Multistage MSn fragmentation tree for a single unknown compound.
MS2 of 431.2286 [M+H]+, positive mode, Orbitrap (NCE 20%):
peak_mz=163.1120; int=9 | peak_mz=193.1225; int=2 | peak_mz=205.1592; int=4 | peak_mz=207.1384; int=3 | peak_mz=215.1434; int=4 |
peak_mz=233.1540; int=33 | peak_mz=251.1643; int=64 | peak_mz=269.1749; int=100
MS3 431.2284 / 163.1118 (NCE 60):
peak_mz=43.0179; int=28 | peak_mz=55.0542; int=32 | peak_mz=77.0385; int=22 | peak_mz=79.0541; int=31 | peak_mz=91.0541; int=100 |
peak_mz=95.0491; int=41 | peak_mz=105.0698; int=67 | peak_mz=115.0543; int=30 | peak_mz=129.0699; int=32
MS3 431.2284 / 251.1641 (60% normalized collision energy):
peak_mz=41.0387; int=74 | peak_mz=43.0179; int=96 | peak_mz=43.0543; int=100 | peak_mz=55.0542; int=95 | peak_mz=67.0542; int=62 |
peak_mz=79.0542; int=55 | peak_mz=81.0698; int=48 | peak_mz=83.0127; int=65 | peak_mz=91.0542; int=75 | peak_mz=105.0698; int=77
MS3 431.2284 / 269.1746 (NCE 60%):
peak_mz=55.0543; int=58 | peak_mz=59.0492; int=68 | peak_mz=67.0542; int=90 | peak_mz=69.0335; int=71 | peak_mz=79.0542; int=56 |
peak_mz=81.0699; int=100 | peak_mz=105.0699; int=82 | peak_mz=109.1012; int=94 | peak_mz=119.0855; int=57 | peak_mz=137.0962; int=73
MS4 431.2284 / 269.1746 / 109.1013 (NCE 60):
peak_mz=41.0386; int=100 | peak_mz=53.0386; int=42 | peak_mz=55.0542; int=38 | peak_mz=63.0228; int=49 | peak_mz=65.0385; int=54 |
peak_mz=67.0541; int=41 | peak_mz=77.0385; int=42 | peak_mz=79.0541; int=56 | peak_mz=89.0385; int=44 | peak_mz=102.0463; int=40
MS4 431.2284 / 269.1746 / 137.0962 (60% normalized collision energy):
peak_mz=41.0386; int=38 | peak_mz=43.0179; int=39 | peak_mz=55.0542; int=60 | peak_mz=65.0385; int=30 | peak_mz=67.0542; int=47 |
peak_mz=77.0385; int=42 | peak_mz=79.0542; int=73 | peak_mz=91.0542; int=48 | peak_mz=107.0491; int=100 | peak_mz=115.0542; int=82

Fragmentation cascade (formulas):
C21H35O9+, minus C10H20O8 gives C11H15O+
C21H35O9+, minus C6H12O6 gives C15H23O3+
C21H35O9+, minus C6H10O5 gives C15H25O4+, minus C7H12O4 gives C8H13+
C21H35O9+, minus C6H10O5 gives C15H25O4+, minus C6H12O3 gives C9H13O+
Formula: C21H34O9
Class: Lipids and lipid-like molecules > Prenol lipids > Terpene glycosides
Np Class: Terpenoids / Sesquiterpenoids
Smiles: O=C1CC2C(=C1C)CC(O)(C(C)(C)O)C(OC1OC(CO)C(O)C(O)C1O)CC2C
